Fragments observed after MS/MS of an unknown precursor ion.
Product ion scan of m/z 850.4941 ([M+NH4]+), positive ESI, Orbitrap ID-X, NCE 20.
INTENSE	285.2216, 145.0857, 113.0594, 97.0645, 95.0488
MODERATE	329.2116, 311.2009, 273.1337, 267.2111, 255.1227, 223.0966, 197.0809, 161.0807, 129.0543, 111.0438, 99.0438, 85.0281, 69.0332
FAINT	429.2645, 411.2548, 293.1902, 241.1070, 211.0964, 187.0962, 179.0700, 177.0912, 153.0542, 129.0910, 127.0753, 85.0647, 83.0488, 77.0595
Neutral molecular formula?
C45H68O14
Annotated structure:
CC=C(C)C(=O)OC1C2C3(C)CCC(OC4CC(OC)C(OC5OC(C)C(O)C(OC)C5O)C(C)O4)CC3CCC23OC32CCC(C(C)=O)C2(C)C1OC(=O)C(C)=CC
Identify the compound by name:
Marsdenoside B
